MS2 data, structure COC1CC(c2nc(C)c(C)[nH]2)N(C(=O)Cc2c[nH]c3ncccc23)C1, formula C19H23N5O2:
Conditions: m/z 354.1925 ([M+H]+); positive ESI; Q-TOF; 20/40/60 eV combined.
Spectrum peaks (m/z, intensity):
354.1929 <38> = C19H24N5O2+
322.1668 <5> = C18H20N5O+
159.0556 <4> = C9H7N2O+
147.0921 <100> = C9H11N2+
135.0919 <2> = C8H11N2+
131.0609 <26> = C8H7N2+
123.0921 <4> = C7H11N2+
97.0763 <5> = C5H9N2+
